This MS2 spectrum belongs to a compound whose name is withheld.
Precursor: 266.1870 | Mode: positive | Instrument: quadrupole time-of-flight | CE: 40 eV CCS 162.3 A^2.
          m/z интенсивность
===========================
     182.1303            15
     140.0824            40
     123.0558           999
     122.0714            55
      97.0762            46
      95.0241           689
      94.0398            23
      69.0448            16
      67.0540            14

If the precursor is [M+H]+, then M = 266.1870 - 1.0073 = 265.1797 Da.
Even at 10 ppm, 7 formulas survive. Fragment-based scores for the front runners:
C14H23N3O2 +2.6 ppm, 100%
C12H28NO3P -3.6 ppm, 96%
C13H28ClNO2 -4.3 ppm, 92%
C9H24ClN7 +5.9 ppm, 89%
For C14H23N3O2, m/z 97.0762 corresponds to C5H9N2+; C12H28NO3P offers no such fragment.
Looks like C14H23N3O2 is the answer: fragments fit, +2.6 ppm, RDBE 5.
Interpretation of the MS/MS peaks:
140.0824 C6H10N3O+, loss of C8H14O
123.0558 C6H7N2O+, loss of C8H17NO
122.0714 C6H8N3+, loss of C8H16O2
97.0762 C5H9N2+, loss of C9H15NO2
95.0241 C4H3N2O+, loss of C10H21NO
Structural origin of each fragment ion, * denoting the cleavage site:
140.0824 *N(*)C(=O)c1cnn(CC)c1
123.0558 *C(=O)c1cnn(CC)c1
97.0762 *c1cnn(CC)c1
95.0241 *C(=O)c1cnn(*)c1
What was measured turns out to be CCn1cc(C(=O)N(C(C)C)C2CCOCC2)cn1, i.e. C14H23N3O2.
